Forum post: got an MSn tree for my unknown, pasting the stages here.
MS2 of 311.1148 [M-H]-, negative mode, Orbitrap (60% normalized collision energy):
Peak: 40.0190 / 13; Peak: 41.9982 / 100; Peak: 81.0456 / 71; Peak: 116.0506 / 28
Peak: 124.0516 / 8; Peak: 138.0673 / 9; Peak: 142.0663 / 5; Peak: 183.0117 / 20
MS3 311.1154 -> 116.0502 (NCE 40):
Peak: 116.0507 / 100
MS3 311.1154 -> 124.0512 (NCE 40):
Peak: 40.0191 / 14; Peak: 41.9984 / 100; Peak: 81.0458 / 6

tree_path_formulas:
C16H15N4O3- -(C8H9N3O3)-> C8H6N-
C16H15N4O3- -(C11H9NO2)-> C5H6N3O-
Candidate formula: C16H16N4O3
Which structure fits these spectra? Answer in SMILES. Cc1cc(C(=O)NC(Cc2c[nH]c3ccccc23)C(=O)O)n[nH]1
